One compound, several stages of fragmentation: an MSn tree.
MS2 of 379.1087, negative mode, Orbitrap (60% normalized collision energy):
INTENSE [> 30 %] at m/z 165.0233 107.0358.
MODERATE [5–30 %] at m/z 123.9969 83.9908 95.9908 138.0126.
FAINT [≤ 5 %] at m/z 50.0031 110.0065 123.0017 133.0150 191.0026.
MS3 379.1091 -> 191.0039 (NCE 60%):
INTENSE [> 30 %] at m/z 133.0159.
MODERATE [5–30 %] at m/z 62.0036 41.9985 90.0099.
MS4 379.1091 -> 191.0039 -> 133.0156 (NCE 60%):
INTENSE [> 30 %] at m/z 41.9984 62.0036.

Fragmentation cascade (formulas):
C17H15N8OS- -(C10H12N4)-> C7H3N4OS- -(C2H2S)-> C5HN4O-
Adduct	[M-H]-
Formula	C17H16N8OS
Smiles	O=C(NCc1ccccc1Cn1cncn1)Nc1cn[nH]c1-c1nccs1
